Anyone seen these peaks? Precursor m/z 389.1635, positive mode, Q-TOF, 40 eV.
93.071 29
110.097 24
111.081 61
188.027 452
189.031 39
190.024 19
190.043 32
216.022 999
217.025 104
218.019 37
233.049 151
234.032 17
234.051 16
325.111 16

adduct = [M+H]+
formula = C21H25ClN2O3
fragments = 233.049 C12H10ClN2O+, 216.022 C12H7ClNO+, 190.043 C11H9ClN+, 188.027 C11H7ClN+, 111.081 C7H11O+
smiles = CCOC1CC(O)(CNC(=O)c2cc(-c3ccccn3)ccc2Cl)C1(C)C
